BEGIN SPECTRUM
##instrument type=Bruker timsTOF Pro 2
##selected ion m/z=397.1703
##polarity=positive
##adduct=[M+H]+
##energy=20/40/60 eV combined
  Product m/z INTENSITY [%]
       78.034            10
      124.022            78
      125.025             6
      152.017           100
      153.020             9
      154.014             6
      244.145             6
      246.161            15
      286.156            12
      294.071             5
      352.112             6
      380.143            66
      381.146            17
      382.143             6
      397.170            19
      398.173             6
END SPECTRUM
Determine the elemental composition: C21H24N4O2S. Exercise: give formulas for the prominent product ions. 380.143 C21H22N3O2S+, 286.156 C16H20N3O2+, 246.161 C14H20N3O+, 152.017 C7H6NOS+, 124.022 C6H6NS+. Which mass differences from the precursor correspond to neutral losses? H3N (ammonia) to 380.143. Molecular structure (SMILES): C1CCCc2c1c(C#N)c(NC(=O)CSc1ccccn1)n2CC1CCCO1.
